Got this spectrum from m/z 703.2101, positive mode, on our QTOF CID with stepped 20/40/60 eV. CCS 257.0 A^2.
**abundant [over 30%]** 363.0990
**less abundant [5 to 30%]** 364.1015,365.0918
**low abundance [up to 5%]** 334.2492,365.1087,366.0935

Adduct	[2M+Na]+
Formula	C15H20N2O5S
